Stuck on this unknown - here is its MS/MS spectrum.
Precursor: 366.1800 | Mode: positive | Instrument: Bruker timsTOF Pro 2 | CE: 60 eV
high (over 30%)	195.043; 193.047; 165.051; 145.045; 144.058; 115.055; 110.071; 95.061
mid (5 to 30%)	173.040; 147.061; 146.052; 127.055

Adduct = [M+H]+
Formula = C19H22F3N3O
Smiles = Cc1nn(C(C)C)c(C)c1NC(=O)C1CC1c1ccccc1C(F)(F)F
